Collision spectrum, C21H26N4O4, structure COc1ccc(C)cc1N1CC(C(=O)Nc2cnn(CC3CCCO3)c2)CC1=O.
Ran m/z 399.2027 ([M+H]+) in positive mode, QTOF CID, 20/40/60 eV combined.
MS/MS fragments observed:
strong (>30%): 399.204 [C21H27N4O4+] 150.092 [C9H12NO+] 135.069
medium (5-30%): 250.119 [C12H16N3O3+] 222.124 [C11H16N3O2+] 134.061 [C8H8NO+] 107.074 [C7H9N+]
weak (<5%): 168.114 [C8H14N3O+] 122.097 [C8H12N+] 105.071 [C8H9+] 85.065 [C5H9O+]
CCS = 203.8
